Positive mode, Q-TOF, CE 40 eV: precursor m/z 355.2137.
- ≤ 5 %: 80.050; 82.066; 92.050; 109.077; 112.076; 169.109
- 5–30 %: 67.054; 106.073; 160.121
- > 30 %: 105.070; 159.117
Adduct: [M+H]+
Anyone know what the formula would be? C20H26N4O2
Which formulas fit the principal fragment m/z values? 159.117 C12H15+; 105.070 C8H9+; 67.054 C5H7+
Assigned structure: COC1CN(C(=O)C2(c3cccc(C)c3)CCCC2)CC1c1c[nH]nn1
